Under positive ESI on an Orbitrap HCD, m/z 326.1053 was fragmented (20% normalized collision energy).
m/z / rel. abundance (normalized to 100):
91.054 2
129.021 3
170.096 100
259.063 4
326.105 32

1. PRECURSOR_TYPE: [M+H]+
2. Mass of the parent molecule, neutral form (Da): 325.0982
3. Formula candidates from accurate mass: C18H16ClN3O (-0.5 ppm), C12H20FNO6S (-4.7 ppm), C8H16F5N5OS (-4.8 ppm); 26 CHNOPSFCl formulas within 5 ppm
4. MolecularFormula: C18H16ClN3O
5. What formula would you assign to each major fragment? 259.063 C14H12ClN2O+; 170.096 C12H12N+; 129.021 C5H6ClN2+
6. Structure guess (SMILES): O=C(Nc1ccc(Cl)cn1)C(Cc1ccccc1)n1cccc1
